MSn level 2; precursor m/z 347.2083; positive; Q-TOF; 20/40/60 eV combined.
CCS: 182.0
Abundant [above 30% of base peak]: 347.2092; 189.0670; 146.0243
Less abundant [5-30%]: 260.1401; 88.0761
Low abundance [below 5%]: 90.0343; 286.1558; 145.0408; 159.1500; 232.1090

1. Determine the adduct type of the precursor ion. [M+H]+
2. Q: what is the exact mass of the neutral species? 346.2005
3. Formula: C18H26N4O3
4. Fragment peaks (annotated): 260.1401 C14H18N3O2+, 189.0670 C10H9N2O2+, 88.0761 C4H10NO+
5. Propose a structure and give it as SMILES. C1N(c2nc3ccccc3c(=O)n2CCO)CCN(CCO)C1(C)C
